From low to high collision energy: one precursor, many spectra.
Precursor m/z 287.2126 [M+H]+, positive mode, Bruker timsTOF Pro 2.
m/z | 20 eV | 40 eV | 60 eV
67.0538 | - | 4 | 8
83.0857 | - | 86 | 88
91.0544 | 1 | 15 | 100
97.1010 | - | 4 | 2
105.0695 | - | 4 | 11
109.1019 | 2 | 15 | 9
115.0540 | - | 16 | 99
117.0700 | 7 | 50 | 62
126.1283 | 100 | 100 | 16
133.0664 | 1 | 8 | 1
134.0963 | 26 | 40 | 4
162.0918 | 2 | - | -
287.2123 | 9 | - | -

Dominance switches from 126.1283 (C8H16N+) to 91.0544 (C7H7+) across the collision energy range.
Main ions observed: 134.0963 C9H12N+, 126.1283 C8H16N+, 117.0700 C9H9+, 115.0540 C9H7+, 109.1019 C8H13+, 105.0695 C8H9+, 91.0544 C7H7+, 83.0857 C6H11+
Anyone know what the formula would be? C18H26N2O
What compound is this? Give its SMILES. c1cccc(C2CC2NC(=O)C(N)CC2CCCCC2)c1
